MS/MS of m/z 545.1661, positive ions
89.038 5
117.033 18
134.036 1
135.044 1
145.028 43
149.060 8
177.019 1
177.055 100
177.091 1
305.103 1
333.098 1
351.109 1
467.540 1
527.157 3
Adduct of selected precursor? [M+H]+
Which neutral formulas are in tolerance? C27H28O12 (+1.4 ppm), C17H33Cl2F3N6O4S (-4.6 ppm), C15H32Cl2F2N8O5S (+4.9 ppm); 312 CHNOPSFCl formulas within 5 ppm
Predicted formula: C27H28O12
Which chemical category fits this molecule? Alcohols and polyols
Assign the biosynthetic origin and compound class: Shikimates and Phenylpropanoids; Phenylpropanoids (C6-C3); Cinnamic acids and derivatives
Q: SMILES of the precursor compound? COc1cc(C=CC(=O)OC2CC(O)(C(=O)O)CC(O)C2OC(=O)C=Cc2ccc(O)c(OC)c2)ccc1O
Name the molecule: 4,5-Diferuloylquinic acid
Instrument: Orbitrap ID-X
Collision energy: stepped or merged NCE 15/20/60
